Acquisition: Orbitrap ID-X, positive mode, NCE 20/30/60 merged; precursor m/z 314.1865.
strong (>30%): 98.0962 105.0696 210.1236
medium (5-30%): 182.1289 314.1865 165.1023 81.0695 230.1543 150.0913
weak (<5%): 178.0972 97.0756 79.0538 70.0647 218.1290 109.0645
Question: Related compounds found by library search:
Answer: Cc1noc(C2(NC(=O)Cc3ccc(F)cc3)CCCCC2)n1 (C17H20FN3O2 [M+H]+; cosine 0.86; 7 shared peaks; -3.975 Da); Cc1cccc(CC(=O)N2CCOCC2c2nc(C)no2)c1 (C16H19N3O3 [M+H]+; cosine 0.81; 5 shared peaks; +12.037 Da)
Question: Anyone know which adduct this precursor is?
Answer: [M+H]+
Question: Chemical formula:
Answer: C18H23N3O2
Question: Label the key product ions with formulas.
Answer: 210.1236 C10H16N3O2+, 105.0696 C8H9+, 98.0962 C6H12N+
Question: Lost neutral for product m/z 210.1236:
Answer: C8H8
Question: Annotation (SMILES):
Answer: Cc1noc(C2(NC(=O)Cc3ccccc3C)CCCCC2)n1
